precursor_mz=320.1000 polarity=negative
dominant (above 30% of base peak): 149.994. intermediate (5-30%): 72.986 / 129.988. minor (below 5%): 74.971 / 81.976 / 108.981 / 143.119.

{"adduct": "[M-H]-", "formula": "C11H17F2N5O2S", "groups": "amide, urea", "smiles": "CC(NC(=O)Nc1nnc(C(F)F)s1)C(=O)NC(C)(C)C", "name": "N-tert-butyl-2-({[5-(difluoromethyl)-1,3,4-thiadiazol-2-yl]carbamoyl}amino)propanamide", "instrument": "Bruker timsTOF Pro 2", "collision_energy": "40 eV", "ccs": "170.8"}
